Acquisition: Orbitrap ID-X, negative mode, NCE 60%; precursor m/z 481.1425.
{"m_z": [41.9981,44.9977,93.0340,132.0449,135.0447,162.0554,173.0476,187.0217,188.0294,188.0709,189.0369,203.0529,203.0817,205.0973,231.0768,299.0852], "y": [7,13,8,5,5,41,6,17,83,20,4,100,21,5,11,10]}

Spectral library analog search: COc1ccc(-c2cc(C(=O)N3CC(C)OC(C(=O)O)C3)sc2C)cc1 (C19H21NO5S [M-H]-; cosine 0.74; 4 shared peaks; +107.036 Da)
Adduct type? [M+HCOO]-
Write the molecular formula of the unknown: C24H24N2O4S
Any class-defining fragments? 41.9981 = cyanate
Give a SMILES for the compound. COc1ccc(-c2cc(C(=O)N3CCN(C(=O)c4cccc(O)c4)CC3)sc2C)cc1
